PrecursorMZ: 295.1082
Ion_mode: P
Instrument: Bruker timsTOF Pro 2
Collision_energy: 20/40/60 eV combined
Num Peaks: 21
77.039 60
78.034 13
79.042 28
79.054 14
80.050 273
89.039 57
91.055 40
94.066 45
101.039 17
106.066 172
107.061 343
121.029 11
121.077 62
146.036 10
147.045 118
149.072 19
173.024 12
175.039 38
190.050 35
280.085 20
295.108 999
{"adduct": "[M+H]+", "neutral_mass": "294.1004", "precursor_ion": "C17H15N2O3+", "fragments": "147.045 C9H7O2+; 121.077 C7H9N2+; 107.061 C6H7N2+; 106.066 C7H8N+; 80.050 C5H6N+", "diagnostic_ions": "77.039 = phenyl", "formula": "C17H14N2O3", "rdbe": "12", "groups": "amide; benzene ring; pyridine", "smiles": "CC(NC(=O)c1cc(=O)c2ccccc2o1)c1ccncc1"}
